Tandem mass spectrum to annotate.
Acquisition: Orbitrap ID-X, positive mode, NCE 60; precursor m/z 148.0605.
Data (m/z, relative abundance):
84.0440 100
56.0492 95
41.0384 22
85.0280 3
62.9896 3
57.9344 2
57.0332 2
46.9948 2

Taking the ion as [M+H]+, the neutral mass is 148.0605 - 1.0073 = 147.0532 Da.
C5H9NO4 (+0.4 ppm, RDBE 2) is the single formula within the 5 ppm limit.
Assigned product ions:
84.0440 C4H6NO+, loss of CH4O3
56.0492 C3H6N+, loss of C2H4O4
41.0384 C3H5+, loss of C2H5NO4
Rough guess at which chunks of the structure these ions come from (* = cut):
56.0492 *CCC(*)N
The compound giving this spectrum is D-glutamic acid, C5H9NO4, SMILES NC(CCC(=O)O)C(=O)O.
FYI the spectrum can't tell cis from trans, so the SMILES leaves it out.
